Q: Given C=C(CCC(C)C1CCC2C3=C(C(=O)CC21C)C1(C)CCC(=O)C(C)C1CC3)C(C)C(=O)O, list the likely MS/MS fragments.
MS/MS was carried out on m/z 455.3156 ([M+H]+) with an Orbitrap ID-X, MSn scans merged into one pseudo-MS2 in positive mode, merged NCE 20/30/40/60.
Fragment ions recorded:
strong (>30%): 91.0541 [C7H7+] 93.0698 [C7H9+] 121.1012 [C9H13+] 205.1223 [C13H17O2+] 455.3157 [C29H43O4+]
medium (5-30%): 55.0542 [C4H7+] 77.0385 [C6H5+] 79.0542 [C6H7+] 81.0699 [C6H9+] 105.0700 [C8H9+] 107.0856 [C8H11+] 135.1169 [C10H15+] 149.1327 [C11H17+] 159.1169 [C12H15+] 297.1851 [C20H25O2+] 409.3099 [C28H41O2+]
